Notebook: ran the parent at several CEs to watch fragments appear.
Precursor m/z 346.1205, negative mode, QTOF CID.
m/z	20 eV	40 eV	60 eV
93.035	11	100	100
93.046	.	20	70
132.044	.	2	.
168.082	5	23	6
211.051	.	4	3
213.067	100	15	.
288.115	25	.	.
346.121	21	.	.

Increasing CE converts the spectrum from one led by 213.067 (C12H9N2O2-) to one led by 93.035 (C6H5O-).
- What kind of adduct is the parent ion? [M-H]-
- Which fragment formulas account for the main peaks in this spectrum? 213.067 C12H9N2O2-, 93.046 C5H5N2-, 93.035 C6H5O-
- What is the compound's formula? C20H17N3O3
- SMILES: O=C(COc1ccc(C(=O)Nc2ccccn2)cc1)Nc1ccccc1
